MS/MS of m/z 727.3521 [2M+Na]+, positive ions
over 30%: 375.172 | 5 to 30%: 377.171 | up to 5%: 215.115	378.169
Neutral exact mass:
352.1821
Formula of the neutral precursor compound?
C18H28N2O3S
Which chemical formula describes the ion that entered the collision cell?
C36H56N4NaO6S2+
Please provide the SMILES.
Cc1cc(C)c(NC(=O)CNS(=O)(=O)CC2CCCCC2)c(C)c1
MS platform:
Bruker timsTOF Pro 2
Which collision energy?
60 eV
Collision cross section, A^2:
272.5
